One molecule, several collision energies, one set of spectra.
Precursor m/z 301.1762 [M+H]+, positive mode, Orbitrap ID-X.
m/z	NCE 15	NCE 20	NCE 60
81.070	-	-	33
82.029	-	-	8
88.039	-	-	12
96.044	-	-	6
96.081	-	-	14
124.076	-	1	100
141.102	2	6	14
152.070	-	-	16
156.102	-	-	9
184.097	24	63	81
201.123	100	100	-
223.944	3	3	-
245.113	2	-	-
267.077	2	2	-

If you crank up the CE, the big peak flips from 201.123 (C9H17N2O3+) to 124.076 (C7H10NO+).
fragments: 201.123 C9H17N2O3+, 184.097 C9H14NO3+, 152.070 C8H10NO2+, 141.102 C7H13N2O+, 124.076 C7H10NO+, 96.081 C6H10N+, 88.039 C3H6NO2+, 81.070 C6H9+
formula: C14H24N2O5
smiles: COC(=O)C(CC1CCCNC1=O)NC(=O)OC(C)(C)C
